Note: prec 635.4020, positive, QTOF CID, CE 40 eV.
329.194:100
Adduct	[2M+Na]+
Formula	C16H26N4O2
